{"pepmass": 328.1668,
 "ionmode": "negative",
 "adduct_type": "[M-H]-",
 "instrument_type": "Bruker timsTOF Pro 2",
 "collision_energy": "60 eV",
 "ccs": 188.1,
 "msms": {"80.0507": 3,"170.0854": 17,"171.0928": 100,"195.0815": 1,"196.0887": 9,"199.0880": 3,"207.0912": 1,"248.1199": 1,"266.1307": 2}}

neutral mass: 329.1739
formula: C18H23N3O3
smiles: C(O)C1CC(OC)CN1C(=O)c1nc(-c2cccc(C)c2)[nH]c1C
